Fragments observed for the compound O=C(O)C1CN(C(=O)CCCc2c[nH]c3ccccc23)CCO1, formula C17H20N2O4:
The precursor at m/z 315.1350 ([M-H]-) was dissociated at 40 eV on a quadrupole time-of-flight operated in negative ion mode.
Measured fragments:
116.051  5,
129.058  7,
130.052  100,
142.065  3,
156.082  3,
168.083  4,
184.077  11,
202.087  4,
227.119  98
CCS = 169.4
